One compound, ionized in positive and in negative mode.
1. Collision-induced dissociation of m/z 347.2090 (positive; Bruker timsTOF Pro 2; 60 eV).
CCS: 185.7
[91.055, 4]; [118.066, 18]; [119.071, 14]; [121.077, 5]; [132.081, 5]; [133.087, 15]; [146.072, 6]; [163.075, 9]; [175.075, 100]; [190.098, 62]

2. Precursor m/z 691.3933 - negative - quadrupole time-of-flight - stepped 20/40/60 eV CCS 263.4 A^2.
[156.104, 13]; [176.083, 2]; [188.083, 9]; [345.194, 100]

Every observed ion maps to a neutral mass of 346.2017 from 347.2090 as [M+H]+, 346.2003 from 691.3933 as [2M-H]-.
Which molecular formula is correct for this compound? C18H26N4O3
Product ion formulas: from the [M+H]+ precursor, 190.098 C10H12N3O+; 146.072 C8H8N3+; 132.081 C9H10N+; 118.066 C8H8N+; 91.055 C7H7+
Assigned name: 2-ethyl-N-({1,4,6-trimethyl-3-oxo-1H,2H,3H-pyrazolo[3,4-b]pyridin-5-yl}methyl)oxane-4-carboxamide
Which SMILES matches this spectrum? CCC1CC(C(=O)NCc2c(C)nc3c(c2C)c(=O)[nH]n3C)CCO1
